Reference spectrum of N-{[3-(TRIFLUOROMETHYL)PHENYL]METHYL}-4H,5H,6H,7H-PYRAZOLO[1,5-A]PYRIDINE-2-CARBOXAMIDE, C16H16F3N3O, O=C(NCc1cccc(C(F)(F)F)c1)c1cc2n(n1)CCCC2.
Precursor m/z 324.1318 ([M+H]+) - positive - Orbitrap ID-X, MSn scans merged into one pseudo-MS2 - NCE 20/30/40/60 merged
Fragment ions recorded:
strong (over 30%): 149.0710 [C8H9N2O+]
medium (5 to 30%): 51.0229 53.0022 77.0385 [C6H5+] 79.0178 91.0542 [C7H7+] 95.0491 159.0417 [C8H6F3+] 324.1319 [C16H17F3N3O+]
weak (up to 5%): 55.0542 [C4H7+] 65.0385 105.0447 [C6H5N2+] 109.0447 [C7H6F+]
